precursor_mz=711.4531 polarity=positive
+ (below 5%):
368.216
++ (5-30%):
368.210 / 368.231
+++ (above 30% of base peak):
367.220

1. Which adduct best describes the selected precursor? [2M+Na]+
2. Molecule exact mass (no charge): 344.2325
3. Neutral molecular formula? C18H28N6O
4. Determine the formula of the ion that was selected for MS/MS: C36H56N12NaO2+
5. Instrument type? Bruker timsTOF Pro 2
6. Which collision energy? 40 eV
7. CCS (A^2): 267.5
